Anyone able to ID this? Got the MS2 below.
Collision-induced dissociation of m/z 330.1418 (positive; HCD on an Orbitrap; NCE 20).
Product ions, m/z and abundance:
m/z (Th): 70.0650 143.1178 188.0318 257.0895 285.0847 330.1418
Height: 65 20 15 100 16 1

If [M+H]+ is correct, the neutral compound is 330.1418 - 1.0073 = 329.1345 Da.
5 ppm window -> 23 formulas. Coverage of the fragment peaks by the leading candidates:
C13H23N5OS2 +0.4 ppm, 100%
C9H20FN5O7 -0.5 ppm, 100%
C13H15N9O2 -1.1 ppm, 100%
C15H18F3N3O2 -1.8 ppm, 100%
Same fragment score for C15H18F3N3O2 and C13H15N9O2; reported formula C15H18F3N3O2 (error -1.8 ppm, RDBE 7).
So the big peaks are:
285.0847 C13H12F3N2O2+, loss of dimethylamine or ethylamine (C2H7N)
257.0895 C12H12F3N2O+, loss of C3H7NO
188.0318 C8H5F3NO+, loss of C7H14N2O
143.1178 C7H15N2O+, loss of C8H4F3NO
70.0650 C4H8N+, loss of C11H11F3N2O2; pyrrolinium (proline/pyrrolidine immonium)
Explained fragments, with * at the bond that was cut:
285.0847 *C(=O)C1CCCN1C(=O)Cc1cccc(C(F)(F)F)n1
257.0895 *C1CCCN1C(=O)Cc1cccc(C(F)(F)F)n1
188.0318 *C(=O)Cc1cccc(C(F)(F)F)n1
143.1178 *N1CCCC1C(=O)N(C)C
Verdict: c1ccc(C(F)(F)F)nc1CC(=O)N1CCCC1C(=O)N(C)C (formula C15H18F3N3O2).
